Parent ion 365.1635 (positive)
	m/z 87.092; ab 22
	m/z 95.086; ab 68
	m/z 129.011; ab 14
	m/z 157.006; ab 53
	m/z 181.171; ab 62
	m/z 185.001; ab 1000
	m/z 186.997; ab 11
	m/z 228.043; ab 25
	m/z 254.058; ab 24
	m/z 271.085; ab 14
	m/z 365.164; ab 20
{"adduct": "[M+H]+", "candidate_formulas": "C11H27Cl2FN6O2 (+1.6 ppm), C19H25ClN2O3 (+2.3 ppm), C9H26ClFN8O2S (-2.7 ppm), C17H24F4N2S (-9.4 ppm); 80 CHNOPSFCl formulas within 10 ppm", "formula": "C19H25ClN2O3", "smiles": "COc1cc(C(=O)N2CCN(C3CC4CCC3C4)CC2)cc(Cl)c1O", "instrument": "Bruker timsTOF Pro 2", "collision_energy": "40 eV", "ccs": "194.0"}
